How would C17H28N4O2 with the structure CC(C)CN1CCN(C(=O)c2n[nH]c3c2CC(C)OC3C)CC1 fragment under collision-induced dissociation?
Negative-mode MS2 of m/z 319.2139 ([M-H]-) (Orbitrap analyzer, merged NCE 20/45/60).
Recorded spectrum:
  mz:319.2138 int:100
  mz:275.1876 int:77
  mz:107.0609 int:34
  mz:80.0498 int:7
